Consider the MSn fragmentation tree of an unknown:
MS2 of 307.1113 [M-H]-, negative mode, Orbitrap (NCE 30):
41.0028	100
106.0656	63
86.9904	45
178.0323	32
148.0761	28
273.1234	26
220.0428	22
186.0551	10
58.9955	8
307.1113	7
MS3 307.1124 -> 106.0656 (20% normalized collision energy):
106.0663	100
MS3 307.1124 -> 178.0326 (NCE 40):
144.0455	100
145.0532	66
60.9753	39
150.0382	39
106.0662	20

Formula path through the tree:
C15H19N2O3S- -(C8H11NO3S)-> C7H8N-
C15H19N2O3S- -(C6H11NO2)-> C9H8NOS-
State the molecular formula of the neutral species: C15H20N2O3S
Deduced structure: Cc1ccc(NC(=O)CSCC(=O)N2CCOCC2)cc1
